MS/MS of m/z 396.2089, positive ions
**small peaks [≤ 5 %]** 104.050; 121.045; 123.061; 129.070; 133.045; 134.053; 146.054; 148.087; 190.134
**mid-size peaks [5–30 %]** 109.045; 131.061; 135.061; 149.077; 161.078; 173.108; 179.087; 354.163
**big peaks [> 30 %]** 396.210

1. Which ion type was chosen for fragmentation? [M+H]+
2. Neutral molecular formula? C23H26FN3O2
3. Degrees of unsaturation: 12
4. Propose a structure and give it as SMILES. CC(C)n1c(CNC(=O)C2(c3cccc(F)c3)CCOCC2)nc2ccccc21
5. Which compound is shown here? 4-(3-fluorophenyl)-N-{[1-(propan-2-yl)-1H-1,3-benzodiazol-2-yl]methyl}oxane-4-carboxamide
6. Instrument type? Bruker timsTOF Pro 2
7. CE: 20/40/60 eV combined
8. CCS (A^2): 195.3
